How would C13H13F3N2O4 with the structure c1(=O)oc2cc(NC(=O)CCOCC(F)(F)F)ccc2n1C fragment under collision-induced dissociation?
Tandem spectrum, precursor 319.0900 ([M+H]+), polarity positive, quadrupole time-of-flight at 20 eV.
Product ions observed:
165.066 999 C8H9N2O2+
319.090 908 C13H14F3N2O4+
219.077 333 C11H11N2O3+
163.051 247
155.032 100 C5H6F3O2+
191.046 71
177.067 59
175.087 46
113.022 36 C3H4F3O+
127.001 21
CCS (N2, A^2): 170.9
